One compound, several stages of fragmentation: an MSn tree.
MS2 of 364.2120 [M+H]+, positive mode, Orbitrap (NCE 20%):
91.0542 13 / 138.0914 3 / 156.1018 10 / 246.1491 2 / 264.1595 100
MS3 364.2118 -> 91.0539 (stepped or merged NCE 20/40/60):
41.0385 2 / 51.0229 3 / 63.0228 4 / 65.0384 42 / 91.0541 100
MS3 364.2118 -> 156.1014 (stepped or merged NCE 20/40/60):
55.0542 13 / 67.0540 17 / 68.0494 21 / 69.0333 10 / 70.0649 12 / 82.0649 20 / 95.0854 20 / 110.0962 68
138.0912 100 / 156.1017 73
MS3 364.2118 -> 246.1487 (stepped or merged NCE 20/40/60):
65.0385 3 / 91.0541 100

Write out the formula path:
C20H30NO5+ -(C13H23NO5)-> C7H7+
C20H30NO5+ -(C12H16O3)-> C8H14NO2+
C20H30NO5+ -(C5H10O3)-> C15H20NO2+
Question: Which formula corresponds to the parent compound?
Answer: C20H29NO5
Question: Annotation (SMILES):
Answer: CC(C(=O)OCc1ccccc1)C(O)C1CCCN1C(=O)OC(C)(C)C
